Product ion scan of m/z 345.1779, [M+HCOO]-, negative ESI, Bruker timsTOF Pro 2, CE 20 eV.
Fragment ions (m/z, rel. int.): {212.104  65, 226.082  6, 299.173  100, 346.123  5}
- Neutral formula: C13H24N4O4
- What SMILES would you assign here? C(C)N(CC)C(=O)CNC(=O)NCC(=O)N1CCOCC1
